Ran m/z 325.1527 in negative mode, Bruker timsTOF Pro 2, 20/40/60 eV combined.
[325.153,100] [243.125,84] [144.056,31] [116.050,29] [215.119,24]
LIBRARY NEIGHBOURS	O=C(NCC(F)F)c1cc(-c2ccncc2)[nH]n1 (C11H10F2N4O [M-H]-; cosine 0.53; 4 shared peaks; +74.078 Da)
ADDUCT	[M-H]-
FORMULA	C15H18N8O
FRAGMENTS	243.125 C13H15N4O-; 144.056 C8H6N3-
SMILES	CC(C)CN(Cc1nnn[nH]1)C(=O)c1ccc(-n2ccnn2)cc1
